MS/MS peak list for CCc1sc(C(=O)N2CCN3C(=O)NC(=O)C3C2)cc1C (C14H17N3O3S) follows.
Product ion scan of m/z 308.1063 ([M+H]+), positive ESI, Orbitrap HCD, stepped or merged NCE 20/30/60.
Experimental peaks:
153.0367:100 200.0665:32 308.1061:13 138.0133:9 91.0540:9 140.0453:9 111.0551:7 70.0285:6 69.0445:6 110.0183:5 103.0575:4 92.0618:3 125.0417:3 97.0103:3 81.0696:3 61.0104:3 113.0708:2 68.0492:2 148.1119:2 79.0211:2
